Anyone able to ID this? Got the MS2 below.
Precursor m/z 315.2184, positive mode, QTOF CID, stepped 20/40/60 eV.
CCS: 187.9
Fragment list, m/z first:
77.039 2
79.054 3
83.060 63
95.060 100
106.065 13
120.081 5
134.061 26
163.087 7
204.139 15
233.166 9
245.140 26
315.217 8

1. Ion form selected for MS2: [M+H]+
2. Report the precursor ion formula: C18H27N4O+
3. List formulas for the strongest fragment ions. 245.140 C13H17N4O+, 204.139 C13H18NO+, 134.061 C8H8NO+, 95.060 C5H7N2+, 83.060 C4H7N2+
4. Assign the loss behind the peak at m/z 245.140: C5H10
5. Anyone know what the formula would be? C18H26N4O
6. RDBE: 8
7. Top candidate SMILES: Cc1c(NC(C)C(C)C)cccc1C(=O)NCc1cnn(C)c1
8. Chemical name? 2-methyl-N-[(1-methyl-1H-pyrazol-4-yl)methyl]-3-[(3-methylbutan-2-yl)amino]benzamide
